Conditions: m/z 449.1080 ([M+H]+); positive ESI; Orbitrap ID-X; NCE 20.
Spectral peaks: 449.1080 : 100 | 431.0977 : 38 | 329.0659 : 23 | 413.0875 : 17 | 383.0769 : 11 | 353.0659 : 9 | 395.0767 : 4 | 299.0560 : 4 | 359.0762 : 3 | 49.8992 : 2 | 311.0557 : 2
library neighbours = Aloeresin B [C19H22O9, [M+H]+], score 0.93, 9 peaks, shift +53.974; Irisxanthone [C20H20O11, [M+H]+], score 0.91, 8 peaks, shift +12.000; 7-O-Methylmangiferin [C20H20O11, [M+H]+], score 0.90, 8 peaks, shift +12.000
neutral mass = 448.1006
formula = C21H20O11
neutral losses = H2O (water) to 431.0977, H4O2 (two waters) to 413.0875
name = Orientin
smiles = O=c1cc(-c2ccc(O)c(O)c2)oc2c(C3OC(CO)C(O)C(O)C3O)c(O)cc(O)c12
reported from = Passiflora incarnata, Vitex polygama, Trollius chinensis and 90 more
